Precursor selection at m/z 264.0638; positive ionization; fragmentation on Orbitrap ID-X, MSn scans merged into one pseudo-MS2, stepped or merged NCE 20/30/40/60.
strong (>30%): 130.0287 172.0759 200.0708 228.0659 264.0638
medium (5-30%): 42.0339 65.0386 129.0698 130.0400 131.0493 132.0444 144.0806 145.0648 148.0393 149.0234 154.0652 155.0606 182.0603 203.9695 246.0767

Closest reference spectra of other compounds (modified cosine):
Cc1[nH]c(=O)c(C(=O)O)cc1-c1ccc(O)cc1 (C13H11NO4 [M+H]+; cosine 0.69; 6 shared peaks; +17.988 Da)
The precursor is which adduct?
[M+Na]+
Formulas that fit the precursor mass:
C9H14F3NOS (-1.0 ppm), C8H17Cl2N3O (-1.2 ppm), C14H11NO3 (+2.8 ppm); 8 CHNOPSFCl formulas within 5 ppm
From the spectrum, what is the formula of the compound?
C14H11NO3
Tentative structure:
c1cccc2c1C(=O)C(=O)C1=C2NC(=O)C1(C)C
